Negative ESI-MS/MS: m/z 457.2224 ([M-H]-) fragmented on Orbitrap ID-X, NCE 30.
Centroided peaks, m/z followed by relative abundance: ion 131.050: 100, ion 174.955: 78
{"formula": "C26H34O7", "precursor_ion": "C26H33O7-", "fragments": "131.050 C9H7O-", "name": "fumagillin", "smiles": "C(=O)(C=CC=CC=CC=CC(=O)O)OC1CCC2(CO2)C(C2(C)OC2CC=C(C)C)C1OC"}
